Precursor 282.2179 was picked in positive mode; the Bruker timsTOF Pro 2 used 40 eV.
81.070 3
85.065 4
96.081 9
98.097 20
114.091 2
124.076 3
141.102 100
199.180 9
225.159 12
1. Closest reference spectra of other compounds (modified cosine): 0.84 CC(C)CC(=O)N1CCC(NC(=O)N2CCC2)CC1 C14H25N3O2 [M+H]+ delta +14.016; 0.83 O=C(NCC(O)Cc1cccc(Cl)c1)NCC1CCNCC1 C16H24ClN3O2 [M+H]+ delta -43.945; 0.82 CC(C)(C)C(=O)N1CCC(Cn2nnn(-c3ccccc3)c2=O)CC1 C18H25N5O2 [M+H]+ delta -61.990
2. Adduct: [M+H]+
3. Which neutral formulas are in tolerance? C15H27N3O2 (+1.1 ppm), C12H28FN3O3 (-3.0 ppm), C8H24FN9O (+6.5 ppm); 6 CHNOPSFCl formulas within 10 ppm
4. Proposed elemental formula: C15H27N3O2
5. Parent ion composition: C15H28N3O2+
6. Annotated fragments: 225.159 C12H21N2O2+; 141.102 C7H13N2O+; 98.097 C6H12N+
7. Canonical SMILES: C=CCNC(=O)N1CCCC(CNC(=O)C(C)(C)C)C1
8. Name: 3-[(2,2-dimethylpropanamido)methyl]-N-(prop-2-en-1-yl)piperidine-1-carboxamide
